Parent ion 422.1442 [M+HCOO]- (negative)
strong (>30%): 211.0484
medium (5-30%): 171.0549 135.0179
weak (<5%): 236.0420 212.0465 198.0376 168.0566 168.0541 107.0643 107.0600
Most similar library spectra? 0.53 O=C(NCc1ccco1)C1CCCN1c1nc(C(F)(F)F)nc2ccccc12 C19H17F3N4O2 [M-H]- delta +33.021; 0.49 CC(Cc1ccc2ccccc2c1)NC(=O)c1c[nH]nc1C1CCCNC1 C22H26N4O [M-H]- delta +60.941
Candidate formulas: C12H20FN7O6 (+0.2 ppm), C9H25Cl2N9O3 (+0.7 ppm), C18H18F3N5O (-0.9 ppm); 94 CHNOPSFCl formulas within 10 ppm
Which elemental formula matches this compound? C18H18F3N5O
Q: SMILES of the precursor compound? N#CC1CCN(C(=O)NCc2ccc(-n3ccc(C(F)(F)F)n3)cc2)CC1
MS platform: Bruker timsTOF Pro 2
CE: 60 eV
CCS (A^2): 203.8
